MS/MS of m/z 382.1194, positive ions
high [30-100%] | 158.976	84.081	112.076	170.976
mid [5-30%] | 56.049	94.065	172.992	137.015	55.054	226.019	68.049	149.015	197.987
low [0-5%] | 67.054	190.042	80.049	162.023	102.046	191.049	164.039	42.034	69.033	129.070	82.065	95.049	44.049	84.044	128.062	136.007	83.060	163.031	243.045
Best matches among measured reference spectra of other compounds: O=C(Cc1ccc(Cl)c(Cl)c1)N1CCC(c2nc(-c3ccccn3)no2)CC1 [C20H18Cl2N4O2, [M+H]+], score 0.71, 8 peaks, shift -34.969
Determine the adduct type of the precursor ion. [M+H]+
Which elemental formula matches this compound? C17H21Cl2N5O
Annotate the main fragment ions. 172.992 C8H7Cl2+; 170.976 C8H5Cl2+; 158.976 C7H5Cl2+; 137.015 C8H6Cl+; 112.076 C6H10NO+; 94.065 C6H8N+; 84.081 C5H10N+; 56.049 C3H6N+
Putative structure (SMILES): O=C(NCc1cn(CCc2cc(Cl)ccc2Cl)nn1)C1CCNCC1
Give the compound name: N-({1-[2-(2,5-dichlorophenyl)ethyl]-1H-1,2,3-triazol-4-yl}methyl)piperidine-4-carboxamide
Instrument: Orbitrap ID-X
Which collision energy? 60% (normalized)
